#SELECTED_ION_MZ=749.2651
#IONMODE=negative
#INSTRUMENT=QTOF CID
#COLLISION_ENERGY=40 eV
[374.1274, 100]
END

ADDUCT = [2M-H]-
FORMULA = C19H22ClN3O3
PRECURSOR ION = C38H43Cl2N6O6-
